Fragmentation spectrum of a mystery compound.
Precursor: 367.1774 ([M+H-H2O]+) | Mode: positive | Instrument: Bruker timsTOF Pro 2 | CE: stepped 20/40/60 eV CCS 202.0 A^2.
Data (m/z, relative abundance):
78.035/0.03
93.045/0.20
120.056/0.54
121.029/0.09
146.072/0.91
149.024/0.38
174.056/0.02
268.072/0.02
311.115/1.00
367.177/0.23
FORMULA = C20H24N4O4
SMILES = Cc1nn(C)c(=O)c(C(=O)Nc2ccc(C(=O)NC3CCOCC3)cc2)c1C
